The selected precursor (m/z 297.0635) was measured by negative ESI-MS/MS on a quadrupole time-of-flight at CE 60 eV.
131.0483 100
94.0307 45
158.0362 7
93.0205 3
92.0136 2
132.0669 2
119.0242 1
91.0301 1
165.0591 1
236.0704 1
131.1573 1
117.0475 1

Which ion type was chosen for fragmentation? [M-H]-
Q: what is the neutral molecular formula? C14H10N4O4
Assign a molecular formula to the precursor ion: C14H9N4O4-
Annotate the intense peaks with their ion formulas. 158.0362 C8H4N3O-; 94.0307 C5H4NO-
What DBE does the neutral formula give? 12
Molecular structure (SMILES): O=C(Nc1ccc(-c2noc(=O)[nH]2)cc1)c1ccc(O)nc1
